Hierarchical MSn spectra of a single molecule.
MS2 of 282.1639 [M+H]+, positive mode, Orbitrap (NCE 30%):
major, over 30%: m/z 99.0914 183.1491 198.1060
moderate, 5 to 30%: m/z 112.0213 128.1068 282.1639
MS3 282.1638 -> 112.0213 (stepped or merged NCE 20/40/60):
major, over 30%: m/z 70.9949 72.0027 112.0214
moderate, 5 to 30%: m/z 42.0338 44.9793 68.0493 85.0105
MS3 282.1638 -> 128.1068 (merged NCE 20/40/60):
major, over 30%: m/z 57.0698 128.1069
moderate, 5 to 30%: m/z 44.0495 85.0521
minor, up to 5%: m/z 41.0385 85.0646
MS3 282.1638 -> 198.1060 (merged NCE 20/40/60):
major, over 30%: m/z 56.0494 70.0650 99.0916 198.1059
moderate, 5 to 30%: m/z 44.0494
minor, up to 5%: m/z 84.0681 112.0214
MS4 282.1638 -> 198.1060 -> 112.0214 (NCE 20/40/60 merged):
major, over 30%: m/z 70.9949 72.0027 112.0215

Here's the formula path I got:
C14H24N3OS+ -(C9H18N2O)-> C5H6NS+
C14H24N3OS+ -(C7H10N2S)-> C7H14NO+
C14H24N3OS+ -(C5H8O)-> C9H16N3S+ -(C4H10N2)-> C5H6NS+
Formula	C14H23N3OS
Smiles	CCCCC(=O)N1CCN(Cc2nc(C)cs2)CC1
